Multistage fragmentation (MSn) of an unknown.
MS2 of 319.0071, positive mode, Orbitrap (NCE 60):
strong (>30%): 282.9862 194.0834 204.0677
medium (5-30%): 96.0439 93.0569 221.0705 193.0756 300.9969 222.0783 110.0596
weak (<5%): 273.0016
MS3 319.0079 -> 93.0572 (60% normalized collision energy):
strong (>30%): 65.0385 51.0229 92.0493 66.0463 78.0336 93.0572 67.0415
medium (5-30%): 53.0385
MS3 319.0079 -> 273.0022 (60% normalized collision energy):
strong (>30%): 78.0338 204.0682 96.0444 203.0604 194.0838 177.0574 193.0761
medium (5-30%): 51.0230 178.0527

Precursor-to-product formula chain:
C14H12BrN2O2+ -(C8H5BrNO2)-> C6H7N+
C14H12BrN2O2+ -(CH2O2)-> C13H10BrN2+
- Which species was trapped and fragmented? [M+H]+
- MolecularFormula: C14H11BrN2O2
- Putative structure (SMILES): O=C1Nc2ccc(Br)cc2C1(O)Cc1ccccn1
